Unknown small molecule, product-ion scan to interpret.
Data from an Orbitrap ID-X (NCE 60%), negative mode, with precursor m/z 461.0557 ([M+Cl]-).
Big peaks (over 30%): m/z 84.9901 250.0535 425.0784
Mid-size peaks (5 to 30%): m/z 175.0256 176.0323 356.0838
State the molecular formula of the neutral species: C19H17F3N2O4S
Which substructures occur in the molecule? lactam; aniline nitrogen; sulfonamide; benzene ring; trifluoromethyl
Structure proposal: O=C1CCc2cc(S(=O)(=O)Nc3ccc(OC(F)(F)F)cc3)cc3c2N1CCC3
